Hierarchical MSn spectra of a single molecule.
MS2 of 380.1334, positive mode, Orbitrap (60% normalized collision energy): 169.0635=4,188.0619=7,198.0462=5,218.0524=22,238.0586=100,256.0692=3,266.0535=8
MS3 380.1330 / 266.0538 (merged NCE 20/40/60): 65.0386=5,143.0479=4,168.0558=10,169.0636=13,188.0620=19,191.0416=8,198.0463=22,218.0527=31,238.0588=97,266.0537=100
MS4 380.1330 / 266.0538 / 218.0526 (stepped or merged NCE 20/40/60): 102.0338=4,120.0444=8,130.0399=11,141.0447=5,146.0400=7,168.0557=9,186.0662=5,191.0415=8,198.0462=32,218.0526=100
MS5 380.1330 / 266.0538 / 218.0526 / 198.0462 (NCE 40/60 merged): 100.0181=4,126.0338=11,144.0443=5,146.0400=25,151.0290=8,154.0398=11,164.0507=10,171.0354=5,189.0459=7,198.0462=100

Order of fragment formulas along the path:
C17H17F3N5O2+, minus C5H10N2O gives C12H7F3N3O+, minus CHFO gives C11H6F2N3+, minus FH gives C11H5FN3+
Precursor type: [M+H]+. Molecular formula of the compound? C17H16F3N5O2. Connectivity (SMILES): O=C1CC(CNC(=O)c2cccc(Nc3nccc(C(F)(F)F)n3)c2)CN1.
